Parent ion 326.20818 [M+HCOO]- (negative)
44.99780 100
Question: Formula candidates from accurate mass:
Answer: C15H27N3O2 (-1.2 ppm), C10H28ClN7 (+1.8 ppm), C8H27N9S (-3.7 ppm), C8H24FN9O (+4.2 ppm)
Question: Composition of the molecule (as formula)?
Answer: C15H27N3O2
Question: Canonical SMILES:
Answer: CCCC1CCCCC1CNC(=O)N1CC(=O)N(C)C1
Question: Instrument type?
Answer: Orbitrap ID-X
Question: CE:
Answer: merged NCE 15/20/60
